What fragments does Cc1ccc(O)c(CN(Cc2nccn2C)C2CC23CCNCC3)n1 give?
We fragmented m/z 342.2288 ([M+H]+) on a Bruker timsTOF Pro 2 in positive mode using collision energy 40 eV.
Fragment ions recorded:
pic 83.061 / 7
pic 94.066 / 3
pic 95.061 / 100
pic 96.082 / 9
pic 108.082 / 16
pic 110.097 / 17
pic 112.088 / 5
pic 122.061 / 23
pic 122.097 / 3
pic 139.124 / 5
pic 151.087 / 2
pic 204.150 / 5
pic 217.134 / 3
pic 221.177 / 6
Ion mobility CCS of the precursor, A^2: 177.5
